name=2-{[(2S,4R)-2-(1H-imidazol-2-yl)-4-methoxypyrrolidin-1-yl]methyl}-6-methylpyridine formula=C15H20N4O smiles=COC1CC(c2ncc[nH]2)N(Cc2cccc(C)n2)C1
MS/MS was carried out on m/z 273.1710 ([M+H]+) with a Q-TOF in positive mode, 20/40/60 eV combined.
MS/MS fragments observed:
strong (>30%): 106.066 [C7H8N+] 173.108 [C11H13N2+] 205.134 [C12H17N2O+]
medium (5-30%): 77.039 [C6H5+] 79.055 94.066 [C6H8N+] 273.171 [C15H21N4O+]
weak (<5%): 80.052
CCS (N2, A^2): 160.6
